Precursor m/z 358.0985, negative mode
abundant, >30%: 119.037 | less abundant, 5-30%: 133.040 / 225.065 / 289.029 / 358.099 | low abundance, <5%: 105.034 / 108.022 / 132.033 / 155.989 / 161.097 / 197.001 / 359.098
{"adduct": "[M-H]-", "neutral_mass": "359.1052", "formula": "C16H17N5O3S", "smiles": "c1ccnc2nc(NS(=O)(=O)c3ccc(OC4CCCC4)cc3)nn12", "instrument": "Bruker timsTOF Pro 2", "collision_energy": "40 eV", "ccs": "191.4"}
